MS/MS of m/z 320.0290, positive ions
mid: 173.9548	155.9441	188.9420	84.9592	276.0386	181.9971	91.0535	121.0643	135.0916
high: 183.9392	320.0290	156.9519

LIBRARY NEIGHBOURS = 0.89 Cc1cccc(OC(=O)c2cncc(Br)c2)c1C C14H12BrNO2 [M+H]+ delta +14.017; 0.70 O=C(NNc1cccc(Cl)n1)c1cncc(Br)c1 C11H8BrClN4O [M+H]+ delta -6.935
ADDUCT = [M+H]+
FORMULA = C15H14BrNO2
FRAGMENTS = 276.0386 C14H15BrN+; 183.9392 C6H3BrNO+; 173.9548 C5H5BrNO+; 156.9519 C5H4BrN+; 155.9441 C5H3BrN+; 121.0643 C8H9O+; 91.0535 C7H7+
DIAGNOSTIC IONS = 91.0535 = benzyl/tropylium
RDBE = 9
SMILES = CCc1ccc(C)c(OC(=O)c2cncc(Br)c2)c1
INSTRUMENT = Orbitrap ID-X
COLLISION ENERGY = NCE 45%
